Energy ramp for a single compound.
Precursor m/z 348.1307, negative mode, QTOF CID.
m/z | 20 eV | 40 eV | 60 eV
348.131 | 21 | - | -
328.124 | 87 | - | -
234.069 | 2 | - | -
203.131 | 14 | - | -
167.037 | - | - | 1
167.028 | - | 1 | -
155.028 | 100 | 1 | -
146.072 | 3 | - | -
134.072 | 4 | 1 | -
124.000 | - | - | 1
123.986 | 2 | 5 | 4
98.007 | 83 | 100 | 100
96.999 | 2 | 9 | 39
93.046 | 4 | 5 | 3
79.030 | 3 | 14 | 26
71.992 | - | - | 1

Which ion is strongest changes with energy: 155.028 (C6H7N2OS-) at the low end, 98.007 (C4H4NS-) at the high end.
1. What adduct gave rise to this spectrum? [M-H]-
2. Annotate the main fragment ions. 328.124 C16H18N5OS-, 155.028 C6H7N2OS-, 98.007 C4H4NS-, 96.999 C4H3NS-, 79.030 C4H3N2-
3. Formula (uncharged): C16H20FN5OS
4. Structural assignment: CN(CC1CC(F)CN1Cc1cncnc1)C(=O)Nc1ccsc1
